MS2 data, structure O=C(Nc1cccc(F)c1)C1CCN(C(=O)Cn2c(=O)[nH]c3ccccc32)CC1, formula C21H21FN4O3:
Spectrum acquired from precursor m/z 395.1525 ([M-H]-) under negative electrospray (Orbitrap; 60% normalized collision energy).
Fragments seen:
peak_list = {110.041: (381, "C6H5FN-"), 117.046: (70, "C7H5N2-"), 145.040: (999, "C8H5N2O-"), 147.056: (36, "C8H7N2O-"), 173.035: (38, "C9H5N2O2-"), 221.109: (189, "C12H14FN2O-")}
